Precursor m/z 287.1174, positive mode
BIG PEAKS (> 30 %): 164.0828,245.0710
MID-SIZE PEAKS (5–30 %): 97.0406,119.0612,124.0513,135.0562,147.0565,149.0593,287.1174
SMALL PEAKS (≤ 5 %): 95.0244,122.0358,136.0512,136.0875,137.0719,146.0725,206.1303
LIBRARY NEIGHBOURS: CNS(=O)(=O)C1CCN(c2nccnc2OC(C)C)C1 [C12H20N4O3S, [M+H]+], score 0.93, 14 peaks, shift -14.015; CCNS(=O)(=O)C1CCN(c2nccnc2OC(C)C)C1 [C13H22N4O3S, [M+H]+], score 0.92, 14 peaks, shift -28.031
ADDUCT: [M+H]+
FORMULA: C11H18N4O3S
NEUTRAL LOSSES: C3H6 (propene) to 245.0710
SMILES: CC(C)Oc1nccnc1N1CCC(S(N)(=O)=O)C1
INSTRUMENT: Bruker timsTOF Pro 2
COLLISION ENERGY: stepped 20/40/60 eV
CCS: 162.7
